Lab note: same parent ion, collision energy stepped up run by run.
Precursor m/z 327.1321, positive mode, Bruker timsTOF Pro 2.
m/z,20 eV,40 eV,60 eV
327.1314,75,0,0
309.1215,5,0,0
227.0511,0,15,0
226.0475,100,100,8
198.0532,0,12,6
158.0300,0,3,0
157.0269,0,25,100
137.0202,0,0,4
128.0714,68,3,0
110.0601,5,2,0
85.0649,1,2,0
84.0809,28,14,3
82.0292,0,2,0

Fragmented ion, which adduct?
[M+H]+
Which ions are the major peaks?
226.0475 C11H7F3NO+, 198.0532 C10H7F3N+, 128.0714 C6H10NO2+, 84.0809 C5H10N+
Neutral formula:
C16H17F3N2O2
2D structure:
O=C(c1cc2cc(C(F)(F)F)ccc2n1C)N1CCCC(O)C1
